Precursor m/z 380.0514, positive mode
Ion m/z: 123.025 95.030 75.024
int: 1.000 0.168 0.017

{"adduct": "[M+H]+", "formula": "C16H11F2N3O4S", "precursor_ion": "C16H12F2N3O4S+", "smiles": "C(=O)(Oc1cc(N)n(S(=O)(=O)c2cccc(F)c2)n1)c1ccc(F)cc1", "instrument": "Bruker timsTOF Pro 2", "collision_energy": "40 eV", "ccs": "180.9"}
